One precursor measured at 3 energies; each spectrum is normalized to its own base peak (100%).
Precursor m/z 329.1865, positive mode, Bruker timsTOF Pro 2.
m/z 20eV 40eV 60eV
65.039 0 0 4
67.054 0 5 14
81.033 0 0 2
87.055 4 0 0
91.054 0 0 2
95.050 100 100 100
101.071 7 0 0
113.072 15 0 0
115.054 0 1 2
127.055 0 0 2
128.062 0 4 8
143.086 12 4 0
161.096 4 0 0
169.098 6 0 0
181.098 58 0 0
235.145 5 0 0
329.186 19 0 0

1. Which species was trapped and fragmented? [M+H]+
2. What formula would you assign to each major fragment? 181.098 C9H13N2O2+, 143.086 C11H11+, 113.072 C5H9N2O+, 95.050 C6H7O+, 67.054 C5H7+
3. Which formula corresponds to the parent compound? C19H24N2O3
4. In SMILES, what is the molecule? CC(c1ccco1)N(C)C(=O)NCC1CCOC1c1ccccc1
